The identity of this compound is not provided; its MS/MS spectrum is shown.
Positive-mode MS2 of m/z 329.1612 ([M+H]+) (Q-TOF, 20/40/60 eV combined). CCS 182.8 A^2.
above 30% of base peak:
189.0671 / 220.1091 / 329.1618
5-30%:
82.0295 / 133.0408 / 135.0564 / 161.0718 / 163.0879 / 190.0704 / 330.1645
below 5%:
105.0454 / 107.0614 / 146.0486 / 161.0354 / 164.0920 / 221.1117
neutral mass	328.1535
precursor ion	C17H21N4O3+
fragments	220.1091 C11H14N3O2+; 189.0671 C10H9N2O2+; 163.0879 C9H11N2O+; 161.0718 C9H9N2O+; 161.0354 C8H5N2O2+; 135.0564 C7H7N2O+; 133.0408 C7H5N2O+; 82.0295 C4H4NO+
formula	C17H20N4O3
rdbe	10
groups	amide, benzene ring, imidazole
smiles	CCc1nocc1CN(C)C(=O)c1ccc2[nH]c(=O)n(CC)c2c1
